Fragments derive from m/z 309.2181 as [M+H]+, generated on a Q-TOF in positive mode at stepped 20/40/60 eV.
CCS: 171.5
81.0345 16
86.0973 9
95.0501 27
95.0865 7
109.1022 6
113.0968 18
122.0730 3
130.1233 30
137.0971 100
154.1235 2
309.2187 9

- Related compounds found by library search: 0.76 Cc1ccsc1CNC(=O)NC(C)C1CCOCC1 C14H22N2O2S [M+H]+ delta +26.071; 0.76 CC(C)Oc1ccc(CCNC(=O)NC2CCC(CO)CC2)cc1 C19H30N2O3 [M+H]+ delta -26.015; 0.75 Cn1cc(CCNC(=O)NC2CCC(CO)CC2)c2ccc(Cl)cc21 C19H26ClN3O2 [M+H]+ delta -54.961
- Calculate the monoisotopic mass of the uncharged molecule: 308.2100
- Possible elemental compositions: C15H33O4P (-2.7 ppm), C17H28N2O3 (+2.7 ppm), C15H30F2N2S (+3.4 ppm), C12H29ClN6O (+5.5 ppm), C10H25FN8O2 (+7.7 ppm); 14 CHNOPSFCl formulas within 10 ppm
- Deduce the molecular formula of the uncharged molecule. C17H28N2O3
- Groups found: urea; furan
- SMILES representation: CC(NC(=O)NC(c1ccco1)C(C)(C)C)C1CCOCC1
